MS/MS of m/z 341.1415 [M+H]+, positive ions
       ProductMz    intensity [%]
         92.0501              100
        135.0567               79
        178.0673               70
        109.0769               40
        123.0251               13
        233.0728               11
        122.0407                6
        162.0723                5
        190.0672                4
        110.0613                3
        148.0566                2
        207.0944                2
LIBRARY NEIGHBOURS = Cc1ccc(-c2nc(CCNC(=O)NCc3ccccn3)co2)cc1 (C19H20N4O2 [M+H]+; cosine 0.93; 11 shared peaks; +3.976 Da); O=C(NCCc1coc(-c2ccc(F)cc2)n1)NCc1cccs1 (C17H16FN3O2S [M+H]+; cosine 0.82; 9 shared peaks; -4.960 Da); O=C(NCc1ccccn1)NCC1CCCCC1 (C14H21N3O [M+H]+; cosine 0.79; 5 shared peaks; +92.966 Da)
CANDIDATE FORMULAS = C18H17FN4O2 (+2.0 ppm), C14H23ClF2N2O3 (-6.8 ppm), C16H16F4N4 (+9.2 ppm); 63 CHNOPSFCl formulas within 10 ppm
FORMULA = C18H17FN4O2
SMILES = O=C(NCCc1coc(-c2ccc(F)cc2)n1)NCc1ccccn1
INSTRUMENT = Bruker timsTOF Pro 2
COLLISION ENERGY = 40 eV
CCS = 175.2
